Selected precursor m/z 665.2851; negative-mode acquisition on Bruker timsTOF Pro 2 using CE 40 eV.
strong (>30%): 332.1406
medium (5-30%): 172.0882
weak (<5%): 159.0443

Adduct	[2M-H]-
Formula	C20H19N3O2
Fragments	332.1406 C20H18N3O2-, 172.0882 C10H10N3-
Smiles	C1(C(=O)Nc2c(C)cnn2-c2ccccc2)CCOc2ccccc21
